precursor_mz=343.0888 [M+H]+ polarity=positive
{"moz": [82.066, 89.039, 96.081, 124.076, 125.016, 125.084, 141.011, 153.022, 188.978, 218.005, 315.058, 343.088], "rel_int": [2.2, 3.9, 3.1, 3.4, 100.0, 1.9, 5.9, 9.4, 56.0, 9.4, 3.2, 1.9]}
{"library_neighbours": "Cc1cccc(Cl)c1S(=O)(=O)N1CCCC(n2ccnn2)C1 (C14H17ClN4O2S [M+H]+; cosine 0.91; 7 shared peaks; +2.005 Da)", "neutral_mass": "342.0805", "candidate_formulas": "C15H17Cl2FN4 (+0.3 ppm), C16H14F4N2S (+0.4 ppm), C15H19ClN2O3S (+3.0 ppm), C10H19FN4O4S2 (-4.8 ppm), C12H14F4N2O5 (-6.9 ppm); 102 CHNOPSFCl formulas within 10 ppm", "formula": "C15H19ClN2O3S", "precursor_ion": "C15H20ClN2O3S+", "smiles": "Cc1cccc(Cl)c1S(=O)(=O)N1CC(NC(=O)C2CCC2)C1", "name": "N-[1-(2-chloro-6-methylbenzenesulfonyl)azetidin-3-yl]cyclobutanecarboxamide", "instrument": "Bruker timsTOF Pro 2", "collision_energy": "40 eV", "ccs": "173.1"}
